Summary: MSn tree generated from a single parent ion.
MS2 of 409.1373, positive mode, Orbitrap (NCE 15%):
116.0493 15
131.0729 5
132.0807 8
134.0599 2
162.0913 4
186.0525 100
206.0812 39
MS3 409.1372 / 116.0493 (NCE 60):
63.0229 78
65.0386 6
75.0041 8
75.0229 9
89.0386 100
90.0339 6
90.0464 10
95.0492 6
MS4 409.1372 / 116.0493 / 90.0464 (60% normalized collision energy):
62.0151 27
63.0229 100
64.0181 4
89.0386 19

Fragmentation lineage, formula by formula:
C20H20F3N2O4+, minus C12H14F3NO4 gives C8H6N+, minus CN gives C7H6+
- What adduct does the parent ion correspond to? [M+H]+
- Best-fit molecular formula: C20H19F3N2O4
- Please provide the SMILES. O(Cc1ccccc1C(=NOC)C(=O)OC)N=C(C)c1cccc(C(F)(F)F)c1
- Which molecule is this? Trifloxystrobin
